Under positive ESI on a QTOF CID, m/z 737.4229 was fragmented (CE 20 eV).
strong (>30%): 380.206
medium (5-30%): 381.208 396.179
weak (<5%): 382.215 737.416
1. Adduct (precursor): [2M+Na]+
2. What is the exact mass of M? 357.2165
3. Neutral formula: C19H27N5O2
4. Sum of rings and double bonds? 9
